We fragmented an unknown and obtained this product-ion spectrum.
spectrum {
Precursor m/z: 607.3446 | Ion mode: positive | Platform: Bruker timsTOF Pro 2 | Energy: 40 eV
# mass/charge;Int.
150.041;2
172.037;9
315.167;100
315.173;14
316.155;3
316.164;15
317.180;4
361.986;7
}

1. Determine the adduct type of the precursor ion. [2M+Na]+
2. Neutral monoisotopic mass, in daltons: 292.1787
3. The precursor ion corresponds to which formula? C32H48N4NaO6+
4. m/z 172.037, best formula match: C8H7NNaO2+
5. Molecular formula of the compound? C16H24N2O3
6. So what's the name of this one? 4,6-dimethyl-2-oxo-N-[4-(oxolan-2-yl)butan-2-yl]-1,2-dihydropyridine-3-carboxamide
7. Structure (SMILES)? Cc1cc(C)c(C(=O)NC(C)CCC2CCCO2)c(=O)[nH]1
